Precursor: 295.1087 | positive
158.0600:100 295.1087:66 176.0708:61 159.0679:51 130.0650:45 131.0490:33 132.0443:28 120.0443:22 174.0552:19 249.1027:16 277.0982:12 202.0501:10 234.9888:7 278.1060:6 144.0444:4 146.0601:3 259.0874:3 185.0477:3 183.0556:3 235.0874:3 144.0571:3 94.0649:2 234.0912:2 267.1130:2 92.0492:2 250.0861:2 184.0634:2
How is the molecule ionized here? [M+H]+. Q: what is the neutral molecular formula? C17H14N2O3. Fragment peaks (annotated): 176.0708 C10H10NO2+, 159.0679 C10H9NO+, 158.0600 C10H8NO+, 131.0490 C9H7O+, 130.0650 C9H8N+. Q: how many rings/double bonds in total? 12. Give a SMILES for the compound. O=C(Nc1ccccc1)C12CC1C(=NO)c1ccccc1O2. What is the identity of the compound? PHCCC. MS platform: Orbitrap ID-X. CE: NCE 20%.
